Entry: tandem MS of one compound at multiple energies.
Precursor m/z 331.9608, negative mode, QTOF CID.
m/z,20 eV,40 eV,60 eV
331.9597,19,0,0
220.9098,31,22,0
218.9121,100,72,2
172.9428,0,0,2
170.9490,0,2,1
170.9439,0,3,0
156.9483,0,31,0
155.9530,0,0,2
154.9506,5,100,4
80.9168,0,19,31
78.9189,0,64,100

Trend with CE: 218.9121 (C6H4BrO2S-) dominant early, 78.9189 (Br-) dominant late.
{"adduct": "[M-H]-", "fragments": "218.9121 C6H4BrO2S-; 154.9506 C6H4Br-; 78.9189 Br-", "formula": "C11H12BrNO4S", "name": "1-(4-bromobenzenesulfonyl)pyrrolidine-2-carboxylic acid", "smiles": "O=C(O)C1CCCN1S(=O)(=O)c1ccc(Br)cc1"}
